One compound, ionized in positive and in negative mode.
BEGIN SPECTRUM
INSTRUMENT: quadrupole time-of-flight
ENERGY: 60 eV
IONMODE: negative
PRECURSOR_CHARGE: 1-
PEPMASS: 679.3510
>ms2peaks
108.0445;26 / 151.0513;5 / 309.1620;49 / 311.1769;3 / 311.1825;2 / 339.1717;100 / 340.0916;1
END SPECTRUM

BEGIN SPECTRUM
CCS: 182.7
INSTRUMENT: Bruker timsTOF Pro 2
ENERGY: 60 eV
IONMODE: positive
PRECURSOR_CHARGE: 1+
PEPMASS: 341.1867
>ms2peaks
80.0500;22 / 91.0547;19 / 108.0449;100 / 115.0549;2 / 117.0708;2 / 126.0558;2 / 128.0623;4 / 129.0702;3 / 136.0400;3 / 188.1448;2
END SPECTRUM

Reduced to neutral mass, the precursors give 340.1791 from 679.3510 as [2M-H]-, 340.1794 from 341.1867 as [M+H]+.
Which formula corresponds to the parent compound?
C20H24N2O3
Assign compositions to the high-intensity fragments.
from the [M+H]+ precursor, 128.0623 C10H8+; 108.0449 C6H6NO+; 91.0547 C7H7+; 80.0500 C5H6N+
Give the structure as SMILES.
Cc1cc(O)nc(C(=O)N2CCC(CO)(Cc3ccccc3)CC2)c1
Identified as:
6-[4-benzyl-4-(hydroxymethyl)piperidine-1-carbonyl]-4-methylpyridin-2-ol
